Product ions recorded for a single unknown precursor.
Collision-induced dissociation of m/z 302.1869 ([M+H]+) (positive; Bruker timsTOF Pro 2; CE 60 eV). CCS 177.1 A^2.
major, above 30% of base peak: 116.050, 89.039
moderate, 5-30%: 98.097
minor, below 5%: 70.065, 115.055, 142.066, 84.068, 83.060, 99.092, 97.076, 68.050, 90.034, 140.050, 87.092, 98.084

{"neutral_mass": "301.1790", "precursor_ion": "C17H24N3O2+", "fragments": "116.050 C8H6N+; 98.097 C6H12N+; 89.039 C7H5+; 70.065 C4H8N+", "formula": "C17H23N3O2", "rdbe": "8", "groups": "amide, alcohol, tertiary amine, nitrile, benzene ring, piperazine", "smiles": "CCC(O)CN1CCN(C(=O)Cc2ccc(C#N)cc2)CC1"}
